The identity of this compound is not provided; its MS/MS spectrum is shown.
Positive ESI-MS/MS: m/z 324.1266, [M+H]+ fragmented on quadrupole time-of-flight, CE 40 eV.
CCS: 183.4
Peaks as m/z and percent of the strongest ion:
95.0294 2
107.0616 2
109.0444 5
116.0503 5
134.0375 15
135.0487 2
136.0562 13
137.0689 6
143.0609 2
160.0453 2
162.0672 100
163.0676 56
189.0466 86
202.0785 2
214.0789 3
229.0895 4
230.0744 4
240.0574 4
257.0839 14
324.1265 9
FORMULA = C17H14FN5O
SMILES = C1CC1c1ncc(NC(=O)c2ccn(-c3cccc(F)c3)n2)cn1
